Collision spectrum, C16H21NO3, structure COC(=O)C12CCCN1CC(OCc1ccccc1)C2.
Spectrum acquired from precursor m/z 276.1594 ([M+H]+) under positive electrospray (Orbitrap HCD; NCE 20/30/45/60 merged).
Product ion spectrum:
65.0383 2
80.0492 3
84.0805 4
91.0540 100
108.0806 33
124.0755 9
156.1018 2
184.0968 13
216.1384 35
276.1594 78
